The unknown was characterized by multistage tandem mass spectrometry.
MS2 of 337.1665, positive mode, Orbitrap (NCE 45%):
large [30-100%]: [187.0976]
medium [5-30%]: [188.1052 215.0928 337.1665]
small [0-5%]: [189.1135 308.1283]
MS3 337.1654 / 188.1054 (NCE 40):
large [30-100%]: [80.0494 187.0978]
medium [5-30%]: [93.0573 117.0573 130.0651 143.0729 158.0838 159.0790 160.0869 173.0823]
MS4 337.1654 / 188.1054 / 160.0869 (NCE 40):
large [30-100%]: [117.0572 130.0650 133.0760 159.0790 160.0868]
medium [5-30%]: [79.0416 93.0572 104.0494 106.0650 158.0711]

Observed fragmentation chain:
C19H21N4O2+, minus C9H9O2 gives C10H12N4+, minus CH2N gives C9H10N3+
adduct: [M+H]+
formula: C19H20N4O2
smiles: CCOc1ccccc1C(=O)NCc1cc(-c2ccncc2)nn1C
